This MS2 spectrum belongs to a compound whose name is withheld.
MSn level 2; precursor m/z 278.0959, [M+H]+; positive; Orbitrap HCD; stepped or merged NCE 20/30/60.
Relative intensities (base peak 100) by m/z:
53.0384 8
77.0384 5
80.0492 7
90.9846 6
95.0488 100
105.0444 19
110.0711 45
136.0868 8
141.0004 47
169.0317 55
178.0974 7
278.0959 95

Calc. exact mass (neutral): 277.0885. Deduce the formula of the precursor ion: C13H16N3O2S+. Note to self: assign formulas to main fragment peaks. 169.0317 C8H9O2S+, 141.0004 C6H5O2S+, 136.0868 C7H10N3+, 110.0711 C5H8N3+, 105.0444 C6H5N2+, 90.9846 C2H3O2S+, 77.0384 C6H5+. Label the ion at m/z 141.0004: C6H5O2S+. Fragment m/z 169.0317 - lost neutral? C5H7N3. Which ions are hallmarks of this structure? 77.0384 = phenyl. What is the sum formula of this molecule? C13H15N3O2S. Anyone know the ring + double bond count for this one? 8. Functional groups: sulfone, benzene ring. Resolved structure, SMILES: O=S(=O)(CCn1cc(C2CC2)nn1)c1ccccc1. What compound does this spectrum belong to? 1-[2-(benzenesulfonyl)ethyl]-4-cyclopropyl-1H-1,2,3-triazole.
